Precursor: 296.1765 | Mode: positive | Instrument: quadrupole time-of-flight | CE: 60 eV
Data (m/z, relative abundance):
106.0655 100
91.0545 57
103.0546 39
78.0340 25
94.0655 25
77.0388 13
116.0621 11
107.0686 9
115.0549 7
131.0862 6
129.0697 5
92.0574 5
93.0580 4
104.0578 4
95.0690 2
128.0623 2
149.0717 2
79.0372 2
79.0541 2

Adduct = [M+H]+
Formula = C18H21N3O
Groups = urea, benzene ring, pyridine
Smiles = O=C(NCCc1ccccn1)NC1(c2ccccc2)CCC1
Name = 3-(1-phenylcyclobutyl)-1-[2-(pyridin-2-yl)ethyl]urea
